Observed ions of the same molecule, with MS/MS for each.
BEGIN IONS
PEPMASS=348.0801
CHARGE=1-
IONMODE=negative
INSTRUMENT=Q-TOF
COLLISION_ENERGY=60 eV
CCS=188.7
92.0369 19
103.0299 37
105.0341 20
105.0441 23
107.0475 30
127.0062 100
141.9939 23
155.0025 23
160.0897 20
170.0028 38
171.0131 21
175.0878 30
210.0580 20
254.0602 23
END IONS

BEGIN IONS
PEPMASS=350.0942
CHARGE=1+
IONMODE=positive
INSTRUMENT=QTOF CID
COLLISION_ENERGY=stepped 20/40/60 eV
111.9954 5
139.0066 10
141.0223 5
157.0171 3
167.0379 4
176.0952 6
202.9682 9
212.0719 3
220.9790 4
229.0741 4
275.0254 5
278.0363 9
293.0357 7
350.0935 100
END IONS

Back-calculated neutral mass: 349.0874 from 348.0801 as [M-H]-, 349.0869 from 350.0942 as [M+H]+.
{"formula": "C13H20ClN3O4S", "fragments": "from the [M+H]+ precursor, 278.0363 C9H13ClN3O3S+; 275.0254 C10H12ClN2O3S+; 202.9682 C6H4ClN2O2S+; 111.9954 C5H3ClN+", "smiles": "O=S(=O)(NCC1CCOC1)c1cnc(NCCCO)c(Cl)c1", "name": "5-chloro-6-[(3-hydroxypropyl)amino]-N-[(oxolan-3-yl)methyl]pyridine-3-sulfonamide"}
